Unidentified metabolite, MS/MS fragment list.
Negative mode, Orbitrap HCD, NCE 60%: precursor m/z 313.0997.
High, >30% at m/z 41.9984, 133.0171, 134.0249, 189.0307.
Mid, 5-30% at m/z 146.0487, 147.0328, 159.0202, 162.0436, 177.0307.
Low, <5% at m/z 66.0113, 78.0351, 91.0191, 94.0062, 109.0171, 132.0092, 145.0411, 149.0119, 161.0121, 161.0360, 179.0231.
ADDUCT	[M-H]-
FORMULA	C17H15FN2O3
SMILES	CC(CNC(=O)c1cccc2[nH]c(=O)oc12)c1cccc(F)c1
